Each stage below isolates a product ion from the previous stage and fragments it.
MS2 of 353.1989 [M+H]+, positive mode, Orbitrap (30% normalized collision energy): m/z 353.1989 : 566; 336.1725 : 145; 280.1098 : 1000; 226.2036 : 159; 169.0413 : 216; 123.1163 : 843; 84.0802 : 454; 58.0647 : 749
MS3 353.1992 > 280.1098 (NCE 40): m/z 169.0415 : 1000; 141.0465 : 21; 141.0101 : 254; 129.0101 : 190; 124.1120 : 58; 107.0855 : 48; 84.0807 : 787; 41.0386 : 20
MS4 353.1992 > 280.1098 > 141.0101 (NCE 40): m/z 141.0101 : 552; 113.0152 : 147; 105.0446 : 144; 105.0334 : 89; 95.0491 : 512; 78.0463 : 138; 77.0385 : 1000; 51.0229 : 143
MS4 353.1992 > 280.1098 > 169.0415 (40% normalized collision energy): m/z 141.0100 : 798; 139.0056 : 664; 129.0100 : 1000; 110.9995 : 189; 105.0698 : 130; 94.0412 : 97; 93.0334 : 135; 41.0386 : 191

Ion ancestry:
C19H30ClN2O2+ -(C4H11N)-> C15H19ClNO2+ -(C6H9NO)-> C9H10ClO+
Chemical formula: C19H29ClN2O2
Best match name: 2-(4-chlorophenoxy)-2-methyl-N-(2,2,6,6-tetramethylpiperidin-4-yl)propanamide
Output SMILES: CC1(C)CC(NC(=O)C(C)(C)Oc2ccc(Cl)cc2)CC(C)(C)N1
